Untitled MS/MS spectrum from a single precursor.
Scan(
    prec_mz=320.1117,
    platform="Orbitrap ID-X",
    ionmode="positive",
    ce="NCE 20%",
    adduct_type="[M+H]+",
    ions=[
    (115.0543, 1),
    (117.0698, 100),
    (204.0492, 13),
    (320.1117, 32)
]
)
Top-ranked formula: C15H12F3N5. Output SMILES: FC(F)(F)c1cc(NCC2Cc3ccccc32)n2ncnc2n1.
